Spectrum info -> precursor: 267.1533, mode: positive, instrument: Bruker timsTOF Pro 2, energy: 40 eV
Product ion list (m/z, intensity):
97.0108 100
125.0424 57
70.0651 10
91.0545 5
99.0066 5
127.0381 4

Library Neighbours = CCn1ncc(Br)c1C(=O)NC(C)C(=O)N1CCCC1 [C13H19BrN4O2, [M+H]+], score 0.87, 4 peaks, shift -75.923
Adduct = [M+H]+
Formula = C14H22N2OS
Fragments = 125.0424 C7H9S+; 97.0108 C5H5S+; 70.0651 C4H8N+
Smiles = CC(Cc1cccs1)N(C)C(=O)CC1(N)CCC1
